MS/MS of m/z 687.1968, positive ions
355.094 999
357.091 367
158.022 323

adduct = [2M+Na]+
formula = C16H17ClN4O2
instrument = Bruker timsTOF Pro 2
collision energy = stepped 20/40/60 eV
ccs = 257.3
